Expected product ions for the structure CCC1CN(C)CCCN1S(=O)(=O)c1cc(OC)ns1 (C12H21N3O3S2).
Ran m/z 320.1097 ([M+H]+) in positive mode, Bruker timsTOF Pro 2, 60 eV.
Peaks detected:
big peaks, 30-100% at m/z 72.0816 [C4H10N+]; 83.9909 [C3H2NS+]; 98.9780 [C3HNOS+]; 114.0014 [C4H4NOS+].
mid-size peaks, 5-30% at m/z 70.0659 [C4H8N+]; 70.9832 [C2HNS+]; 82.0660 [C5H8N+]; 84.0814 [C5H10N+]; 98.0970 [C6H12N+]; 99.0923 [C5H11N2+]; 177.9632 [C4H4NO3S2+].
small peaks, 0-5% at m/z 69.9756 [C2NS+]; 86.0970 [C5H12N+]; 96.0812 [C6H10N+]; 116.0168 [C4H6NOS+].
Ion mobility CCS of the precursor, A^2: 168.5
